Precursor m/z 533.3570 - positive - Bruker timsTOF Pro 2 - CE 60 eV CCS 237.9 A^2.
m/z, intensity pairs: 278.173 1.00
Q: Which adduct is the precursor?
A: [2M+Na]+
Q: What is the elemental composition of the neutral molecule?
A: C14H25NO3
Q: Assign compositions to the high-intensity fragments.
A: 278.173 C14H25NNaO3+
